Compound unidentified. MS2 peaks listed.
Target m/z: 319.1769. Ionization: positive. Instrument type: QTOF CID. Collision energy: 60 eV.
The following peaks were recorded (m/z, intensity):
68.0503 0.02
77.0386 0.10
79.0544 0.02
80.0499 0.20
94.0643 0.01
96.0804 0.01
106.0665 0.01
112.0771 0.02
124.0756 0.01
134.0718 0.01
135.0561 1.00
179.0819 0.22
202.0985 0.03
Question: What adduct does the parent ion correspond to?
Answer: [M+H]+
Question: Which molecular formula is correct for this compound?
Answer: C16H22N4O3
Question: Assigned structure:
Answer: CC1Cc2c(C(=O)NCc3c(C)noc3CC)n[nH]c2C(C)O1
